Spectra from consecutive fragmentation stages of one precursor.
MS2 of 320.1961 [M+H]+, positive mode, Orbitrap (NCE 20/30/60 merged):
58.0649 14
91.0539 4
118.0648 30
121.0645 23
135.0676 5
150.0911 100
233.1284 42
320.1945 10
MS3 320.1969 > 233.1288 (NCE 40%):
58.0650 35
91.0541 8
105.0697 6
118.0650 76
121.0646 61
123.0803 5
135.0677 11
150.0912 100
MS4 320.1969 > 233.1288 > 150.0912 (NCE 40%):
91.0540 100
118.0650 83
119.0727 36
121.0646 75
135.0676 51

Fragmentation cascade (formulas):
C17H26N3O3+ -(C4H9NO)-> C13H17N2O2+ -(C4H5NO)-> C9H12NO+
FORMULA: C17H25N3O3
SMILES: COc1ccccc1C(CNC(=O)NC1CC1)N1CCOCC1
